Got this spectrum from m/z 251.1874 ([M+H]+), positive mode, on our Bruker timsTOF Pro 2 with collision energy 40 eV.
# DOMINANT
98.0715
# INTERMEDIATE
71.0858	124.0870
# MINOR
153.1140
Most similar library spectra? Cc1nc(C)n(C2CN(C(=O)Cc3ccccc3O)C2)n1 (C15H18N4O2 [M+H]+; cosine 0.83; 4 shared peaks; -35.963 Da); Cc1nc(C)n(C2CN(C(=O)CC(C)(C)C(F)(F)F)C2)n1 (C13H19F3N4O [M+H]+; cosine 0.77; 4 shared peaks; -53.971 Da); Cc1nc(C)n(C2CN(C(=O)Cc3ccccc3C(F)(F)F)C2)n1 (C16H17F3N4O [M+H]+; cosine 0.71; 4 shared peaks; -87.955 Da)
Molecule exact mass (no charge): 250.1794
Which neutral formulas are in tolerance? C10H23FN4O2 (-1.5 ppm), C13H22N4O (+3.0 ppm), C12H27ClN2O (-4.3 ppm); 5 CHNOPSFCl formulas within 10 ppm
What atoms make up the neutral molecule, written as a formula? C13H22N4O
Annotated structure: CCC(C)CC(=O)N1CC(n2nc(C)nc2C)C1
